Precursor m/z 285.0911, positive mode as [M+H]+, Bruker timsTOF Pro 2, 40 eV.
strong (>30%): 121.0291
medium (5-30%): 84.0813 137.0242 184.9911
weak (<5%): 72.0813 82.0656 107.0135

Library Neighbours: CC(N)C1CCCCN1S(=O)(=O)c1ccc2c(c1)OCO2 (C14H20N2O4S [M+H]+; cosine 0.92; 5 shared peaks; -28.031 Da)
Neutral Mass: 284.0831
Candidate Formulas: C20H12O2 (+0.3 ppm), C12H16N2O4S (+2.6 ppm), C8H15F2N4O3P (-4.1 ppm), C9H15ClF2N4O2 (-4.7 ppm), C18H11F3 (+8.9 ppm); 41 CHNOPSFCl formulas within 10 ppm
Formula: C12H16N2O4S
Fragments: 184.9911 C7H5O4S+; 121.0291 C7H5O2+; 84.0813 C5H10N+
Smiles: CC1C(N)CCN1S(=O)(=O)c1ccc2c(c1)OCO2
